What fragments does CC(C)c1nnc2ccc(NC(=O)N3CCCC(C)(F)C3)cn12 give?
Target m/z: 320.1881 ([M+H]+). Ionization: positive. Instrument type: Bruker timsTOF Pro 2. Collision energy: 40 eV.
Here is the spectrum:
(106.041,7)
(107.025,4)
(134.036,41)
(144.083,3)
(203.093,100)
